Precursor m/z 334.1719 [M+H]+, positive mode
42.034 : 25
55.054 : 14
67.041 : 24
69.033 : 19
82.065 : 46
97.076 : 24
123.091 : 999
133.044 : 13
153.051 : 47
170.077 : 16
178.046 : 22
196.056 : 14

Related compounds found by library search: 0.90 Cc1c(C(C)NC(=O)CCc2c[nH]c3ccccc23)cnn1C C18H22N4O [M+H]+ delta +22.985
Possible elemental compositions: C18H21F2N3O (-1.9 ppm), C11H18F3N9 (+2.7 ppm), C9H24FN5O7 (-4.1 ppm); 16 CHNOPSFCl formulas within 5 ppm
Based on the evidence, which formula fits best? C18H21F2N3O
Major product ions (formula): 153.051 C9H7F2+; 123.091 C7H11N2+; 82.065 C5H8N+
Structure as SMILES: Cc1n[nH]c(C)c1C(C)CC(=O)N1CCc2c(F)ccc(F)c2C1
MS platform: Orbitrap ID-X
Collision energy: NCE 60%
